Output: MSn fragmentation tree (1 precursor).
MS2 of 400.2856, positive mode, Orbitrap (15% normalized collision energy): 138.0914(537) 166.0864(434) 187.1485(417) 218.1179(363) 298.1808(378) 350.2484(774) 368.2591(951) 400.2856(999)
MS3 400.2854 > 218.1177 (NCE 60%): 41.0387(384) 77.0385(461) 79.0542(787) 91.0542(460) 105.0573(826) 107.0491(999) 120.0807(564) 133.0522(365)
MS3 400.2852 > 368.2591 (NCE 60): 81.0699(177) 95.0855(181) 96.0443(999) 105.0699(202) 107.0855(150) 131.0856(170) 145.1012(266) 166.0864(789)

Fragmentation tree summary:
C25H38NO3+ -(C12H22O)-> C13H16NO2+
C25H38NO3+ -(CH4O)-> C24H34NO2+
- What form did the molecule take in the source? [M+H-H2O]+
- Proposed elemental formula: C25H39NO4
- Elucidated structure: COC1CC(=O)C23C(=O)NC(CC(C)C)C2C(C)C(C)=CC3C=C(C)CCCC1O
